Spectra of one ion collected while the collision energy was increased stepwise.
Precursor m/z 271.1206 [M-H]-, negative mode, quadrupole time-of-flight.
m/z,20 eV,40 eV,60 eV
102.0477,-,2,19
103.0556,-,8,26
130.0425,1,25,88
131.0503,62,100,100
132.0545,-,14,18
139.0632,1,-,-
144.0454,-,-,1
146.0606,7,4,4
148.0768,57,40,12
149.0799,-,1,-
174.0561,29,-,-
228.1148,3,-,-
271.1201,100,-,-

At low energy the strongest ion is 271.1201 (C14H15N4O2-), but at high energy 131.0503 (C9H7O-) outgrows it.
Q: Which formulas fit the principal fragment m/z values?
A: 174.0561 C10H8NO2-, 148.0768 C9H10NO-, 131.0503 C9H7O-, 103.0556 C8H7-, 102.0477 C8H6-
Q: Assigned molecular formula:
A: C14H16N4O2
Q: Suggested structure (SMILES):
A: C1Cc2c(O)cccc2C1NC(=O)Nc1cnn(C)c1
